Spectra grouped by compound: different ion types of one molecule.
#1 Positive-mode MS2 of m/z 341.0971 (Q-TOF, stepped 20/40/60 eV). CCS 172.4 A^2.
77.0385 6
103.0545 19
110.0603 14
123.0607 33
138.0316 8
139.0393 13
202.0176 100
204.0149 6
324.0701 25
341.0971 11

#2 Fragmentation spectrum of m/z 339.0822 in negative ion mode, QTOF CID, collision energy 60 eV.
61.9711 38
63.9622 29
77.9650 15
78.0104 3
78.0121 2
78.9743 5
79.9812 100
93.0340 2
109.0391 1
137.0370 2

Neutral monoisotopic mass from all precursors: 340.0898 from 341.0971 as [M+H]+, 340.0895 from 339.0822 as [M-H]-.
{"formula": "C15H17FN2O4S", "fragments": "from the [M-H]- precursor, 79.9812 H2NO2S-; 78.9743 HNO2S-; 77.9650 NO2S-; 63.9622 O2S-; 61.9711 NOS-", "smiles": "Cc1oc(C)c(S(N)(=O)=O)c1C(=O)NCCc1ccc(F)cc1"}
